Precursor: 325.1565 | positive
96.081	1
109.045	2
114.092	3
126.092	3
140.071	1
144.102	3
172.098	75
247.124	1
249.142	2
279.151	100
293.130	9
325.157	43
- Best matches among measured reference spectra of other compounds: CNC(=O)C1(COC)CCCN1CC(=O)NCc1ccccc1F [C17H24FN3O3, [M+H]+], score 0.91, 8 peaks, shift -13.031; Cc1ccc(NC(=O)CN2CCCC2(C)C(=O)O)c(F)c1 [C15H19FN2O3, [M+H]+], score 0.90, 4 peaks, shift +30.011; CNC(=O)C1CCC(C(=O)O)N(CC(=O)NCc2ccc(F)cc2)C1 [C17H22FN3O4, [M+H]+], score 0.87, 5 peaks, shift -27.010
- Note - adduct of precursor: [M+H]+
- Best-fit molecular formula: C16H21FN2O4
- Annotate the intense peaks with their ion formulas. 293.130 C15H18FN2O3+; 279.151 C15H20FN2O2+; 172.098 C8H14NO3+
- Which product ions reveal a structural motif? 109.045 = fluorobenzyl
- Degree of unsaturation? 7
- Suggested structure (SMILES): COCC1(C(=O)O)CCCN1CC(=O)NCc1ccc(F)cc1
- MS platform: Bruker timsTOF Pro 2
- CE: 20 eV
- Collision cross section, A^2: 176.3
